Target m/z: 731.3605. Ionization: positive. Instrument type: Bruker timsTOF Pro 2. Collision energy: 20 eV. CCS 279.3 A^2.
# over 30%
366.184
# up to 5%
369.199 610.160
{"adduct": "[2M+H]+", "neutral_mass": "365.1773", "formula": "C18H27N3O3S", "fragments": "366.184 C18H28N3O3S+"}
